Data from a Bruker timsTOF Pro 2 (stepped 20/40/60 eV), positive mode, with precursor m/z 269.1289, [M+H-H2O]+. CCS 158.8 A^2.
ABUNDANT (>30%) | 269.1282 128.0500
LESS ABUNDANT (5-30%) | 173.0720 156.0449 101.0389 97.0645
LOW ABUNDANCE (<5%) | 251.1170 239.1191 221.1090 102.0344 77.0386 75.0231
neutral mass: 286.1317
fragments: 173.0720 C10H9N2O+, 156.0449 C10H6NO+, 128.0500 C9H6N+, 97.0645 C6H9O+, 77.0386 C6H5+
diagnostic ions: 77.0386 = phenyl
formula: C16H18N2O3
groups: amide, alcohol, benzene ring, pyridine
smiles: O=C(NCC1(O)CCOCC1)c1nccc2ccccc12
